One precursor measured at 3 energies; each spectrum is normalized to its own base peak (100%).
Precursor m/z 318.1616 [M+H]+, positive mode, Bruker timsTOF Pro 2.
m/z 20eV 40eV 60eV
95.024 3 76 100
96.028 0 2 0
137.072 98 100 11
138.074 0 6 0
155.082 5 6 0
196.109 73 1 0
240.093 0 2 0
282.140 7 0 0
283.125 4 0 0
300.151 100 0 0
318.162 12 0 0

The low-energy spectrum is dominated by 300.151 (C17H19FN3O+), the high-energy spectrum by 95.024 (C4H3N2O+).
Formula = C17H20FN3O2
Smiles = C1(c2ccc(F)cc2)CC(O)CN1C(=O)c1cn(C(C)C)cn1
